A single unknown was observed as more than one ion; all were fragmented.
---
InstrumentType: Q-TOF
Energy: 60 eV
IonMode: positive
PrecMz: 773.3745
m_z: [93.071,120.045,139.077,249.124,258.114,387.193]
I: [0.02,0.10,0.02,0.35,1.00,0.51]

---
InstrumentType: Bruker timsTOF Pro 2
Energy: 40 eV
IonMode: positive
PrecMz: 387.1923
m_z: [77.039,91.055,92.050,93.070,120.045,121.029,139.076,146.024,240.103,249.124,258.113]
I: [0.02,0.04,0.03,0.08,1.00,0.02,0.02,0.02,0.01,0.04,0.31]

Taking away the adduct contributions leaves 386.1836 from 773.3745 as [2M+H]+; 386.1850 from 387.1923 as [M+H]+.
What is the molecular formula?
C21H26N2O5
Interpreted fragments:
from the [2M+H]+ precursor, 387.193 C21H27N2O5+, 258.114 C15H16NO3+, 249.124 C13H17N2O3+, 120.045 C7H6NO+
Give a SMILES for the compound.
O=C(O)C1CCN(C(=O)c2ccc(NC(=O)C3CC34CCOCC4)cc2)CC1
Chemical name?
1-(4-{6-oxaspiro[2.5]octane-1-amido}benzoyl)piperidine-4-carboxylic acid
